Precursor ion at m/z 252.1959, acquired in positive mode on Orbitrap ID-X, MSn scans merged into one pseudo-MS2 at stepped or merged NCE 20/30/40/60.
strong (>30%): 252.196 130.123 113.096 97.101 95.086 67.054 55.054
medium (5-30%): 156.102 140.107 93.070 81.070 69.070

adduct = [M+H-H2O]+
precursor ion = C15H26NO2+
formula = C15H27NO3
name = 2-(1-hydroxycyclohexyl)-N-[1-(oxan-4-yl)ethyl]acetamide
smiles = CC(NC(=O)CC1(O)CCCCC1)C1CCOCC1
